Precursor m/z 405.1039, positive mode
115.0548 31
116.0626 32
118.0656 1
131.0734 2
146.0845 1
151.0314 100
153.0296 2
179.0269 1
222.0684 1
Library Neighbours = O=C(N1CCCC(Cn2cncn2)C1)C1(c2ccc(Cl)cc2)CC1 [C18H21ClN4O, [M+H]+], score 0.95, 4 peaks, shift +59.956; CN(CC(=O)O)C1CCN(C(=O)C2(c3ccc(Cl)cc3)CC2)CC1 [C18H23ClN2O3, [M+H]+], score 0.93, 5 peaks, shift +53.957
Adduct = [M+H]+
Neutral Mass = 404.0961
Formula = C20H21ClN2O3S
Precursor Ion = C20H22ClN2O3S+
Smiles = CS(=O)(=O)N1CCN(C(=O)C2(c3cccc(Cl)c3)CC2)Cc2ccccc21
Instrument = Bruker timsTOF Pro 2
Collision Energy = 40 eV
Ccs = 186.8
